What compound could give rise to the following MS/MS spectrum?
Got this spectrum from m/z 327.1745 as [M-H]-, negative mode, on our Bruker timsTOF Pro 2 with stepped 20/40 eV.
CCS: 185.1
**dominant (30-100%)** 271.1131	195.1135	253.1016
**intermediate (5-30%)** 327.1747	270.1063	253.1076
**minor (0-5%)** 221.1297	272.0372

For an [M-H]- ion, the uncharged species has mass 327.1745 + 1.0073 = 328.1818 Da.
Elemental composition C16H28N2O3S (-0.9 ppm, RDBE 4), picked from 36 formulas within 10 ppm.
What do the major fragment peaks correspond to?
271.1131 C12H19N2O3S-, loss of butene (C4H8)
270.1063 C12H18N2O3S-, loss of C4H9
253.1016 C12H17N2O2S-, loss of C4H10O
195.1135 C10H15N2O2-, loss of C6H12OS
Structure: CC(C)(C)S(=O)CCNC(=O)C1CCCN(C(=O)C2CC2)C1 (C16H28N2O3S).
